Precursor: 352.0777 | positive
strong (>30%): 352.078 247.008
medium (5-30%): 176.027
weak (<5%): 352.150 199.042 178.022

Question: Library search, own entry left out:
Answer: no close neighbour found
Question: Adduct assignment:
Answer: [M+Na]+
Question: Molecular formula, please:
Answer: C18H16FNO2S
Question: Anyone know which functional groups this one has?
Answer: benzene ring, aryl fluoride
Question: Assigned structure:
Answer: Cc1cccc(CS(=O)Cc2coc(-c3ccc(F)cc3)n2)c1
Question: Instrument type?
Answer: Bruker timsTOF Pro 2
Question: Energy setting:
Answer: 20 eV
Question: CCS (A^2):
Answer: 178.1
